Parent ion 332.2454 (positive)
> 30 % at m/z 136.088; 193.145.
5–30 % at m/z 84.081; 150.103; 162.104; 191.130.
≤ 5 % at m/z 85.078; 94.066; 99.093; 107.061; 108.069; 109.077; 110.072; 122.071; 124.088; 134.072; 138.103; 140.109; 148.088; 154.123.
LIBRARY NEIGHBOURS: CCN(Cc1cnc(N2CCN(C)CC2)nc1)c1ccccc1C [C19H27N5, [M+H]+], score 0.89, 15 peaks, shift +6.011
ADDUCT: [M+H]+
FORMULA: C18H29N5O
GROUPS: tertiary amine, piperazine, morpholine, pyrimidine
SMILES: CN1CCN(c2ncc(CN3CCOC4(CCCC4)C3)cn2)CC1
INSTRUMENT: Bruker timsTOF Pro 2
COLLISION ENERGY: 40 eV
CCS: 194.5
